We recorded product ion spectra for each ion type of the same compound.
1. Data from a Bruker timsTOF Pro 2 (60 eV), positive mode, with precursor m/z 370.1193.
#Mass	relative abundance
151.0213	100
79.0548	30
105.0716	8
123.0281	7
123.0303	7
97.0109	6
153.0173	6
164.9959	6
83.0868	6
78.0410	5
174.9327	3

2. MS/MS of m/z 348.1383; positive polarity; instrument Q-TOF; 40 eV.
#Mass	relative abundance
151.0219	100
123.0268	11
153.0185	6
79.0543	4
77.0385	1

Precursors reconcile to 347.1301 from 370.1193 as [M+Na]+; 347.1310 from 348.1383 as [M+H]+.
{"formula": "C17H21N3O3S", "fragments": "from the [M+H]+ precursor, 151.0219 C8H7OS+; 123.0268 C7H7S+; 79.0543 C6H7+", "smiles": "CSc1ccc(C(=O)N2CCOCC2c2noc(C(C)C)n2)cc1", "name": "4-[4-(methylsulfanyl)benzoyl]-3-[5-(propan-2-yl)-1,2,4-oxadiazol-3-yl]morpholine"}
